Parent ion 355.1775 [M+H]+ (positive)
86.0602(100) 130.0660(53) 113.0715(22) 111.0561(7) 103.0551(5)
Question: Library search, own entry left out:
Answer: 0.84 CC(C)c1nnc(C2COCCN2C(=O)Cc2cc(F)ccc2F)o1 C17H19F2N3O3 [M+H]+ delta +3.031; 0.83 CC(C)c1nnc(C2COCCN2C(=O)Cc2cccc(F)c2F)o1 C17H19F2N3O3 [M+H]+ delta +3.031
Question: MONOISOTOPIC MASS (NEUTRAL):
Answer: 354.1692
Question: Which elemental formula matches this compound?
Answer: C19H22N4O3
Question: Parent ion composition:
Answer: C19H23N4O3+
Question: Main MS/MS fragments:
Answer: 130.0660 C9H8N+; 113.0715 C5H9N2O+; 111.0561 C5H7N2O+; 103.0551 C8H7+; 86.0602 C4H8NO+
Question: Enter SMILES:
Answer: CC(C)c1nnc(C2COCCN2C(=O)CCc2ccc(C#N)cc2)o1
Question: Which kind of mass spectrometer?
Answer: Bruker timsTOF Pro 2
Question: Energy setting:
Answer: 40 eV
Question: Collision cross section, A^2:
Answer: 177.3
